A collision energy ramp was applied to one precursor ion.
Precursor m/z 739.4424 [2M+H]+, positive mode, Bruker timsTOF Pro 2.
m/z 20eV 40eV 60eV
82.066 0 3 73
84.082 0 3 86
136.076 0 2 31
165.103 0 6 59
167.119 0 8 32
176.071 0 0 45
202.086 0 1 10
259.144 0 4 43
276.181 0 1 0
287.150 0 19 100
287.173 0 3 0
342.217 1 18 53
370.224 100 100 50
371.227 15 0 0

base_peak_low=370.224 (C20H28N5O2+); base_peak_high=287.150 (C15H19N4O2+)
FORMULA: C20H27N5O2
SMILES: Cc1c(C(=O)N2CCC(Oc3ccccc3)CC2)nnn1C1CCNCC1
